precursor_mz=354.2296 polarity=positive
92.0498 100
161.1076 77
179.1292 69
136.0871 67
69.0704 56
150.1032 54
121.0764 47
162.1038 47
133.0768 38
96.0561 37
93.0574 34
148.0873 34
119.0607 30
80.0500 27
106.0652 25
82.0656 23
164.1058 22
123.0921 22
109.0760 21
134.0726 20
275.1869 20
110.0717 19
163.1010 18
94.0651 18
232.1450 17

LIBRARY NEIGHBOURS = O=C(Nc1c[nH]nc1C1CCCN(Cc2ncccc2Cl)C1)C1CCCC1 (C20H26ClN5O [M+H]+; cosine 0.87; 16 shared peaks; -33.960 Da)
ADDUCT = [M+H]+
FORMULA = C20H27N5O
SMILES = O=C(Nc1c[nH]nc1C1CCCN(Cc2ccccn2)C1)C1CCCC1
INSTRUMENT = Bruker timsTOF Pro 2
COLLISION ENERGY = 60 eV
CCS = 190.1
